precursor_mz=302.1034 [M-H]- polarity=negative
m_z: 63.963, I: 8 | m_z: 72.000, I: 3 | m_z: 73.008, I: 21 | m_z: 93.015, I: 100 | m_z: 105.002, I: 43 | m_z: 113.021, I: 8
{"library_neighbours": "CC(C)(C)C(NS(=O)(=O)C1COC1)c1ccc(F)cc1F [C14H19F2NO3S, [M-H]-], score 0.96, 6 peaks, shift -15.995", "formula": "C14H19F2NO2S", "precursor_ion": "C14H18F2NO2S-", "fragments": "113.021 C6H3F2-, 105.002 C3H5O2S-, 93.015 C6H2F-, 73.008 C6H-, 63.963 O2S-", "groups": "sulfonamide, benzene ring, aryl fluoride", "smiles": "CC(C)(C)C(NS(=O)(=O)C1CC1)c1ccc(F)cc1F", "instrument": "Bruker timsTOF Pro 2", "collision_energy": "60 eV", "ccs": "163.9"}
